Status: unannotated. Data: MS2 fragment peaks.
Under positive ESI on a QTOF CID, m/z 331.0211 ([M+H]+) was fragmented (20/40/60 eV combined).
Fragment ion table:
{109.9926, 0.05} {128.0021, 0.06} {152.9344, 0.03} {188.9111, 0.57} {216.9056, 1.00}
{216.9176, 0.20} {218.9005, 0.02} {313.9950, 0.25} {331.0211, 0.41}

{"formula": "C13H16BrClN2O", "smiles": "c1(C(=O)N2CCC(CN)CC2)cc(Cl)ccc1Br"}
